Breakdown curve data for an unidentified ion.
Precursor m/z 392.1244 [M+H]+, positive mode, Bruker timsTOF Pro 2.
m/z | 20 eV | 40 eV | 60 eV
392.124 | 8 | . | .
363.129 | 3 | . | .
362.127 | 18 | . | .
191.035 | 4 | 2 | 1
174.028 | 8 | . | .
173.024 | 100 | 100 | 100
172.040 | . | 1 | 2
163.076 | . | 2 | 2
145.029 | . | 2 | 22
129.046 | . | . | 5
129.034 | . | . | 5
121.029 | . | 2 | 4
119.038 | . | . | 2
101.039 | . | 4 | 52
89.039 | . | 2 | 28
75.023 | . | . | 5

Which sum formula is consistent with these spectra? C21H17N3O5. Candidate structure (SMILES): CCCOc1ccc(-c2nonc2NC(=O)c2cc3ccccc3oc2=O)cc1.
